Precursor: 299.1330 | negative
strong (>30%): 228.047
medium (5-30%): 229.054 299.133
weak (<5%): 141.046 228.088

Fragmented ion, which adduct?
[M-H]-
Which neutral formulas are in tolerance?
C16H20N4S (-2.0 ppm), C13H26F2OS2 (+3.2 ppm), C11H23F2N2O3P (-3.9 ppm); 14 CHNOPSFCl formulas within 5 ppm
Chemical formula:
C16H20N4S
2D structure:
CC(C)CCSc1nnc(-c2c[nH]c3ccccc23)n1C
Instrument:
Orbitrap ID-X
CE:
30% (normalized)
